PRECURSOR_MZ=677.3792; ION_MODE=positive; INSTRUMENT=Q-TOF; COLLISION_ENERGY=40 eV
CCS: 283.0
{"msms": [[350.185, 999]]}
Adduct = [2M+Na]+
Formula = C19H25N3O2
Fragments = 350.185 C19H25N3NaO2+
